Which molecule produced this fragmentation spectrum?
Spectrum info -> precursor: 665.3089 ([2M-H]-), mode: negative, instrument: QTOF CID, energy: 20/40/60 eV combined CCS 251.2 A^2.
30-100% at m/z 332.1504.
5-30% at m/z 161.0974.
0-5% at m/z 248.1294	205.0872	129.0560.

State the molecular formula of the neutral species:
C18H23NO5
Contained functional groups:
carboxylic acid; amide; benzene ring; morpholine
Structure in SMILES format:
O=C(O)CC1CN(C(=O)C2(c3ccccc3)CCOCC2)CCO1
Title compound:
2-[4-(4-phenyloxane-4-carbonyl)morpholin-2-yl]acetic acid
